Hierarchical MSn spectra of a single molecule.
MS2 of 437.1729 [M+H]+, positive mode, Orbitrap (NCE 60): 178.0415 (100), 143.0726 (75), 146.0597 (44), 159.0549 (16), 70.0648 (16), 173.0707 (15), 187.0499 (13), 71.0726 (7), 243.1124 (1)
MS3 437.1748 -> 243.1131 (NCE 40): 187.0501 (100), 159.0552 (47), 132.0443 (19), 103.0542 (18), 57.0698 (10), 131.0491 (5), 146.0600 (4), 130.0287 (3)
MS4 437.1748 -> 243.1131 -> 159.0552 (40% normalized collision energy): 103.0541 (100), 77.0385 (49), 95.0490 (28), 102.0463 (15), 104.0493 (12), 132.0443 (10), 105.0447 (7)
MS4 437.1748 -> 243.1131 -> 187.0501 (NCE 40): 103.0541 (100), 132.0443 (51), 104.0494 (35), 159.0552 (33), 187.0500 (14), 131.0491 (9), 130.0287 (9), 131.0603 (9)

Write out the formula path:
C24H26ClN4O2+ -(C10H11ClN2)-> C14H15N2O2+ -(C5H8O)-> C9H7N2O+
C24H26ClN4O2+ -(C10H11ClN2)-> C14H15N2O2+ -(C4H8)-> C10H7N2O2+
{"formula": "C24H25ClN4O2", "class": "Diazanaphthalenes / Benzodiazines", "smiles": "n1c(CC(=O)NCCc2c[nH]c3ccc(Cl)cc23)c2ccccc2c(=O)n1CC(C)C"}
